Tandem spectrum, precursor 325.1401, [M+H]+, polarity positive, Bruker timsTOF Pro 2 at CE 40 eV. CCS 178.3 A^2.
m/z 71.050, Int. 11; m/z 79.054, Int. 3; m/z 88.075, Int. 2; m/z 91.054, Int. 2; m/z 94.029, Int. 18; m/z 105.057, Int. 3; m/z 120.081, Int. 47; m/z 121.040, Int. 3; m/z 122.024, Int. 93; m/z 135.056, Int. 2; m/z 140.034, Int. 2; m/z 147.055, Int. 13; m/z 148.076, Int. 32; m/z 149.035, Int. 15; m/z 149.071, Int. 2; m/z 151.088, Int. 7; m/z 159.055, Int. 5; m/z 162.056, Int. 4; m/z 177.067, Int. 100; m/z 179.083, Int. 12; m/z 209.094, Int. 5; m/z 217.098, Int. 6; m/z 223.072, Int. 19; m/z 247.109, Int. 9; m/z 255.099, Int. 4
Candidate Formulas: C16H24N2OS2 (-0.6 ppm), C15H20N2O6 (+2.1 ppm), C9H21N6O5P (+5.3 ppm), C14H23F2O4P (+8.1 ppm); 50 CHNOPSFCl formulas within 10 ppm
Formula: C15H20N2O6
Smiles: c1(OC2CCOC2)cc(C(=O)NC(CCOC)C(=O)O)ccn1
